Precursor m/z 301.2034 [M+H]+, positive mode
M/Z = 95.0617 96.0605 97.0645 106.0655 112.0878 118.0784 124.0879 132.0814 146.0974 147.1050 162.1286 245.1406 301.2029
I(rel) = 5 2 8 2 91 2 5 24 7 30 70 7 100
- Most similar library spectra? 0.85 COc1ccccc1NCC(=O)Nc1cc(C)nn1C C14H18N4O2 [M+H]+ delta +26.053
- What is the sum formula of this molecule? C17H24N4O
- Give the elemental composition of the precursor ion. C17H25N4O+
- Annotated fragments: 245.1406 C13H17N4O+; 162.1286 C11H16N+; 147.1050 C10H13N+; 146.0974 C10H12N+; 132.0814 C9H10N+; 124.0879 C6H10N3+; 112.0878 C5H10N3+; 95.0617 C5H7N2+
- Neutral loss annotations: C4H8 (butene) to 245.1406
- Any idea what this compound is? 2-[(4-tert-butylphenyl)amino]-N-(1,3-dimethyl-1H-pyrazol-5-yl)acetamide
- What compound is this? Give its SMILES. Cc1cc(NC(=O)CNc2ccc(C(C)(C)C)cc2)n(C)n1
- Instrument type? Bruker timsTOF Pro 2
- CE: 20/40/60 eV combined
- CCS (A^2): 180.8
